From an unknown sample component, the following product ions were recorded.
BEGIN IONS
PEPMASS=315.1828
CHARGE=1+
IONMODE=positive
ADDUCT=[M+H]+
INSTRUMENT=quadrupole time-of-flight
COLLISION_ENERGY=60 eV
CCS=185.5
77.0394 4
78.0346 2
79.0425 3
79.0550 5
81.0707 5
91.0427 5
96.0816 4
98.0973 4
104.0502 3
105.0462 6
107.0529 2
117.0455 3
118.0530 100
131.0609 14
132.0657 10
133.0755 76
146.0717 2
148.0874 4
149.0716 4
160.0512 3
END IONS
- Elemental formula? C17H22N4O2
- Structure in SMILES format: CCc1cnccc1-c1noc(C(NC(C)=O)C2CCCC2)n1
